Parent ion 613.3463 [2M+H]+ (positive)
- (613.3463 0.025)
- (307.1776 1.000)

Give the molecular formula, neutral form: C15H22N4O3
Index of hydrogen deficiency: 7
Instrument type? Bruker timsTOF Pro 2
Which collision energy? 20 eV
Collision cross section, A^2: 242.8
